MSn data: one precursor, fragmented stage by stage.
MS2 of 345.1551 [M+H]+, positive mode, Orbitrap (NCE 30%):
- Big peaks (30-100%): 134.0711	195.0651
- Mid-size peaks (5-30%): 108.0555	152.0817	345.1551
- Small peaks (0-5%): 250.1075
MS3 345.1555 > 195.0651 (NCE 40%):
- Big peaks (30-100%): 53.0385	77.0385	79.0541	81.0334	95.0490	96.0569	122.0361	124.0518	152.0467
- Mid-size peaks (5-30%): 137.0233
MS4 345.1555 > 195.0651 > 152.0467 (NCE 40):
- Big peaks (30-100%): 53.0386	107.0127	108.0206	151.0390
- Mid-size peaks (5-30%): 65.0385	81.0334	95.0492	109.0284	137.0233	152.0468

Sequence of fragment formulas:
C17H21N4O4+ -(C7H10N4)-> C10H11O4+ -(C2H3O)-> C8H8O3+
Q: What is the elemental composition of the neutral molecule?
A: C17H20N4O4
Q: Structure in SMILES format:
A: COc1cc(C(=O)NC2CN(c3cnccn3)C2)cc(OC)c1OC
